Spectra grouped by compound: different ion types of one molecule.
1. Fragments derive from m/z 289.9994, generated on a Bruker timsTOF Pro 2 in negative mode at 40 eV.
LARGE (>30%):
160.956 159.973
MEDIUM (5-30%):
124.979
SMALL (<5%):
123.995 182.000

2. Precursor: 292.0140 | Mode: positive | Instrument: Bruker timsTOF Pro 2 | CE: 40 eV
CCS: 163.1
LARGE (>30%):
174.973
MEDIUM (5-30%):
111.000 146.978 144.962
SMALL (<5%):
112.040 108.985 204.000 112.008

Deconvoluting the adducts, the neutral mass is 291.0067 from 289.9994 as [M-H]-, 291.0067 from 292.0140 as [M+H]+.
1. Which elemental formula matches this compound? C11H11Cl2NO4
2. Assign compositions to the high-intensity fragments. from the [M+H]+ precursor, 174.973 C7H5Cl2O+, 146.978 C6H5Cl2+, 144.962 C6H3Cl2+, 112.040 C5H6NO2+, 111.000 C6H4Cl+
3. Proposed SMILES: c1(Cl)ccc(OCC(=O)NCCC(=O)O)c(Cl)c1
4. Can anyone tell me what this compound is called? 3-[2-(2,4-dichlorophenoxy)acetamido]propanoic acid
